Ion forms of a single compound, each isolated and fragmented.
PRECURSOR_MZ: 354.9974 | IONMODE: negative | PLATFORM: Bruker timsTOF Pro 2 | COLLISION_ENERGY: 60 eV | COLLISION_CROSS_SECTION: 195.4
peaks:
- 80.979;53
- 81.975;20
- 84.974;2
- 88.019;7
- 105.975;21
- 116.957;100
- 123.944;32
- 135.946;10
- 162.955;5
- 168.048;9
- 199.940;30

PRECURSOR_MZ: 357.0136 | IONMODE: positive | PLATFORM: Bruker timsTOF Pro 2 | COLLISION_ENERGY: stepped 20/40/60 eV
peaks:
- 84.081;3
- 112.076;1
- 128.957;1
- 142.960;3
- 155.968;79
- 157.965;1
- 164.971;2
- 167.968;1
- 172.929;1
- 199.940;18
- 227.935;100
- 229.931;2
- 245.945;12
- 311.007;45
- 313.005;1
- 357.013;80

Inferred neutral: 356.0047 from 354.9974 as [M-H]-, 356.0063 from 357.0136 as [M+H]+
What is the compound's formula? C14H13ClN2O3S2. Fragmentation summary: from the [M+H]+ precursor, 311.007 C13H12ClN2OS2+, 227.935 C8H3ClNOS2+, 199.940 C7H3ClNS2+. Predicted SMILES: CC1(C(=O)O)CCN(C(=O)c2csc(-c3ccc(Cl)s3)n2)C1.
